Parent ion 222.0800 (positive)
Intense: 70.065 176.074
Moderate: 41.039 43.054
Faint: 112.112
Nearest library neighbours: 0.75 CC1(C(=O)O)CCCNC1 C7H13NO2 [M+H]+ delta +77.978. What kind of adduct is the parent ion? [M+H]+. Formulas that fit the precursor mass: C6H9F2N5O2 (+1.3 ppm), C8H15NO4S (+2.5 ppm), C9H11N5S (-3.6 ppm); 7 CHNOPSFCl formulas within 5 ppm. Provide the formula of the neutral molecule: C8H15NO4S. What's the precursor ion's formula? C8H16NO4S+. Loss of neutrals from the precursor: CH2O2 (formic acid (or H2O + CO)) to 176.074. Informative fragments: 70.065 = pyrrolinium (proline/pyrrolidine immonium). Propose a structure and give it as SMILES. CCCS(=O)(=O)N1CCCC1C(=O)O. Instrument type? Orbitrap ID-X, MSn scans merged into one pseudo-MS2. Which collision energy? NCE 15/20/40/60 merged.
